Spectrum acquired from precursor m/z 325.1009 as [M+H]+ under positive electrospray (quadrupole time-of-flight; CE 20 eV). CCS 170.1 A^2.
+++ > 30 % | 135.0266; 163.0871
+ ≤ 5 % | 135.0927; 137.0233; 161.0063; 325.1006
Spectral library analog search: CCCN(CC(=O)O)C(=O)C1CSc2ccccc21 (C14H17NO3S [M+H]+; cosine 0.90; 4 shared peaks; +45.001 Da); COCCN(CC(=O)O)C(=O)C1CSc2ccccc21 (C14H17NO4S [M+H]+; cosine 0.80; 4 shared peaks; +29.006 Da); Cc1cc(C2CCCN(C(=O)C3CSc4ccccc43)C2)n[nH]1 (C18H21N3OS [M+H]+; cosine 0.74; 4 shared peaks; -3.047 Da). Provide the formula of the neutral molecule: C18H16N2O2S. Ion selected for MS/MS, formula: C18H17N2O2S+. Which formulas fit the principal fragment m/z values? 163.0871 C9H11N2O+; 135.0266 C8H7S+. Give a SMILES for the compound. CN1C(=O)CN(C(=O)C2CSc3ccccc32)c2ccccc21.
